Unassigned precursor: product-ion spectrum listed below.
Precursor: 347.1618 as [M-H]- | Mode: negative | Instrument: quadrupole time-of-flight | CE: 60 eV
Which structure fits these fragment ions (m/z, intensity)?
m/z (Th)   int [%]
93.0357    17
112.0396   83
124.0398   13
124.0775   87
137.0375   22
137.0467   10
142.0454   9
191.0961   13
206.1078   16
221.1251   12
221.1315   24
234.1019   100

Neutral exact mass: 348.1685
Precursor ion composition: C18H23N2O5-
Fragment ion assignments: 234.1019 C12H14N2O3-, 221.1315 C12H17N2O2-, 206.1078 C11H14N2O2-, 191.0961 C11H13NO2-, 137.0375 C6H5N2O2-, 124.0775 C7H10NO-, 112.0396 C5H6NO2-, 93.0357 C6H5O-
Fragment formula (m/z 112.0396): C5H6NO2-
Lost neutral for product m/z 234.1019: C6H9O2
Suggest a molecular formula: C18H24N2O5
RDBE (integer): 8
Which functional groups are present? carboxylic acid, amide, lactam, furan
Resolved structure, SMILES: Cc1oc(CN(C)C(=O)C2CC(=O)N(C3CCCC3)C2)cc1C(=O)O
State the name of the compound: 5-{[1-(1-cyclopentyl-5-oxopyrrolidin-3-yl)-N-methylformamido]methyl}-2-methylfuran-3-carboxylic acid
